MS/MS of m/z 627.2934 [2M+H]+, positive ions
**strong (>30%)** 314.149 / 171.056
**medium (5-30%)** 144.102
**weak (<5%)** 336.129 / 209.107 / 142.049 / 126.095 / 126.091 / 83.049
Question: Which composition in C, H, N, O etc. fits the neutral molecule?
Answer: C17H19N3O3
Question: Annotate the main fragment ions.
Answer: 314.149 C17H20N3O3+; 171.056 C10H7N2O+; 144.102 C7H14NO2+; 142.049 C6H8NO3+; 83.049 C5H7O+
Question: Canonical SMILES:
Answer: O=C(c1c[nH]nc1-c1ccccc1)N1CCOC2(CCOC2)C1
Question: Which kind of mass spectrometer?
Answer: Bruker timsTOF Pro 2
Question: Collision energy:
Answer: 40 eV
Question: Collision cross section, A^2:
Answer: 231.4
